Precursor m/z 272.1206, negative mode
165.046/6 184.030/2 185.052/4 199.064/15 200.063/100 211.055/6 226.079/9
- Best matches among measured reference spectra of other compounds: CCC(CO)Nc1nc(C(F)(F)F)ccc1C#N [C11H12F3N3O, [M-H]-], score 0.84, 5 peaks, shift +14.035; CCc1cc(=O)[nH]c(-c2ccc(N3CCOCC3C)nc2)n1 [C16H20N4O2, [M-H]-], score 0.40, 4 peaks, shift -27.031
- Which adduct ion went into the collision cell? [M-H]-
- Uncharged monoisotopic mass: 273.1277
- what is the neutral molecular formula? C15H16FN3O
- Please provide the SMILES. Cc1cc(F)cc2c(NC(C)CCO)c(C#N)cnc12
- Title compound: 6-fluoro-4-[(4-hydroxybutan-2-yl)amino]-8-methylquinoline-3-carbonitrile
- Instrument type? Bruker timsTOF Pro 2
- Energy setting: 40 eV
- CCS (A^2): 161.9
